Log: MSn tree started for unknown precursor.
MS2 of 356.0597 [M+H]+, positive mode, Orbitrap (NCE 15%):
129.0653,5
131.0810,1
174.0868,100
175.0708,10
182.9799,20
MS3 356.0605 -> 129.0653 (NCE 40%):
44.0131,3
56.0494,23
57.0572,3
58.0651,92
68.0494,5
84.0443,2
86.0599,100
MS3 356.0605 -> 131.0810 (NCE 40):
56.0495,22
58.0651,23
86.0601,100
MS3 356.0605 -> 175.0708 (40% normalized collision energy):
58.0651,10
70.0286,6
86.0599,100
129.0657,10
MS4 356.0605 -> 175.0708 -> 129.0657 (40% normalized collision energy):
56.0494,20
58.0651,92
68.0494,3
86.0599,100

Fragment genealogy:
C14H19BrN3O3+ -(C9H10BrNO)-> C5H9N2O2+
C14H19BrN3O3+ -(C9H8BrNO)-> C5H11N2O2+
Q: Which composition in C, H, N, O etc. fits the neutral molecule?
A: C14H18BrN3O3
Q: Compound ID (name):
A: N4-[(1R)-1-(4-bromophenyl)ethyl]morpholine-2,4-dicarboxamide
Q: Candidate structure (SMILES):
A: N1(C(=O)NC(C)c2ccc(Br)cc2)CCOC(C(N)=O)C1
